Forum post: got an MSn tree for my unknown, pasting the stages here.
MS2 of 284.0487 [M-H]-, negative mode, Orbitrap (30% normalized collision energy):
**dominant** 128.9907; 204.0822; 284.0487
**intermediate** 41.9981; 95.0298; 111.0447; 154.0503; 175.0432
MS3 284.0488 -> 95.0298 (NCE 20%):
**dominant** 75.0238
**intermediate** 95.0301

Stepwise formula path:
C13H12ClFNO3- -(C7H8ClNO3)-> C6H4F-
FORMULA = C13H13ClFNO3
SMILES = O=C(NC1(C(=O)O)CCCC1)c1cccc(F)c1Cl
